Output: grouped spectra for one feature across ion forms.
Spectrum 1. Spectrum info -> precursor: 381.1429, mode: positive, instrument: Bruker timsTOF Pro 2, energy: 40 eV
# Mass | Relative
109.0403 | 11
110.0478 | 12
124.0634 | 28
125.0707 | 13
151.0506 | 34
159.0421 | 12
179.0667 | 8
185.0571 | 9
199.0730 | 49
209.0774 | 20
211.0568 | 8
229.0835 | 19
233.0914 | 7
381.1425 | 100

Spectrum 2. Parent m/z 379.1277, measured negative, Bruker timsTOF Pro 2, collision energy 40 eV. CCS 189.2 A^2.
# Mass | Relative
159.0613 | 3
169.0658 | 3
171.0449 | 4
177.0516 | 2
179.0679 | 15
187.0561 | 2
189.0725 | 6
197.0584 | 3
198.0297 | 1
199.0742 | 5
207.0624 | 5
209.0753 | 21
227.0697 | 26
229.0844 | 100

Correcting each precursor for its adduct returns 380.1356 from 381.1429 as [M+H]+, 380.1350 from 379.1277 as [M-H]-.
{"formula": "C19H19F3N2O3", "fragments": "from the [M+H]+ precursor, 229.0835 C12H12F3O+, 209.0774 C12H11F2O+, 199.0730 C11H10F3+, 151.0506 C7H7N2O2+, 124.0634 C6H8N2O+", "smiles": "COc1ccc(NC(=O)C2(c3cccc(C(F)(F)F)c3)CCOCC2)cn1"}
